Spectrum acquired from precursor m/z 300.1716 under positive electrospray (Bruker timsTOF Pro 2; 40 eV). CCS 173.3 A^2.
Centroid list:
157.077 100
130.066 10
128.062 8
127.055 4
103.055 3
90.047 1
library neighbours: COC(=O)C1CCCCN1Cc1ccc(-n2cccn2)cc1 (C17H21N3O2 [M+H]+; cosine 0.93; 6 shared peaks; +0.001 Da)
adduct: [M+H]+
neutral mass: 299.1634
candidate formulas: C12H24F3N3S (+0.1 ppm), C17H21N3O2 (+3.2 ppm), C11H23F2N3O4 (-4.5 ppm), C14H25N3O2S (-8.1 ppm), C10H26FN5S2 (+9.9 ppm); 22 CHNOPSFCl formulas within 10 ppm
formula: C17H21N3O2
fragments: 157.077 C10H9N2+, 130.066 C9H8N+, 103.055 C8H7+
groups: tertiary amine, benzene ring, morpholine, pyrazole
smiles: c1cnn(-c2ccc(CN3CCOCC34CCOC4)cc2)c1
